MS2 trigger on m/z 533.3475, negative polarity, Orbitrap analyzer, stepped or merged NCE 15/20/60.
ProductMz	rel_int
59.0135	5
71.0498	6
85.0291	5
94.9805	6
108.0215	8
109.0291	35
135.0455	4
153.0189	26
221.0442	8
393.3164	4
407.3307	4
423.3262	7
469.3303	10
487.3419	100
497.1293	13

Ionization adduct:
[M+HCOO]-
Predicted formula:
C30H48O5
Assign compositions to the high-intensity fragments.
487.3419 C30H47O5-; 469.3303 C30H45O4-; 423.3262 C29H43O2-; 109.0291 C6H5O2-; 108.0215 C6H4O2-; 85.0291 C4H5O2-; 71.0498 C4H7O-; 59.0135 C2H3O2-
NPClassifier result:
Terpenoids / Triterpenoids / Ursane and Taraxastane triterpenoids
Structure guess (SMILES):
CC1CCC2(C(=O)O)CCC3(C)C(=CCC4C5(C)CC(O)C(O)C(C)(C)C5CCC43C)C2C1(C)O
Detected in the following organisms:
Eriobotrya japonica, Musanga cecropioides, Perilla frutescens, among others
